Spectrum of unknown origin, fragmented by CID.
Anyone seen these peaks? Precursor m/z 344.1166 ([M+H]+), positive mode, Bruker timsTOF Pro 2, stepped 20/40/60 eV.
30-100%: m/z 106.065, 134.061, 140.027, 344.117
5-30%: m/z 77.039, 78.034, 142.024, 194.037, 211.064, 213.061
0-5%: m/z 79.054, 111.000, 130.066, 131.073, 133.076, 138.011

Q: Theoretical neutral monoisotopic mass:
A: 343.1088
Q: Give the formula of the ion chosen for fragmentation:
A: C18H19ClN3O2+
Q: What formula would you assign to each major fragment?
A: 211.064 C10H12ClN2O+, 194.037 C10H9ClNO+, 140.027 C7H7ClN+, 134.061 C8H8NO+, 106.065 C7H8N+, 79.054 C6H7+, 78.034 C5H4N+, 77.039 C6H5+
Q: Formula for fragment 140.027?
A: C7H7ClN+
Q: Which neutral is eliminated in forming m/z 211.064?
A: C8H7NO
Q: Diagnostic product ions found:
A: 77.039 = phenyl
Q: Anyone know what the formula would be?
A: C18H18ClN3O2
Q: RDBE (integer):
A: 11
Q: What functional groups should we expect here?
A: amide; lactam; benzene ring; pyridine; aryl chloride
Q: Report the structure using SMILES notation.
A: c1(CCC(=O)NC2CCN(c3cccc(Cl)c3)C2=O)ccncc1
